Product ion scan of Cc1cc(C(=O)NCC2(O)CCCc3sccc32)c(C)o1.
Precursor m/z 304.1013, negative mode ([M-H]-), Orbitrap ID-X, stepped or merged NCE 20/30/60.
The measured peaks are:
M/Z	I
41.9979	0.153
94.0290	0.114
95.0497	0.160
151.0210	0.136
152.0708	0.212
194.0814	0.512
284.0735	0.268
286.0897	1.000
304.1004	0.980
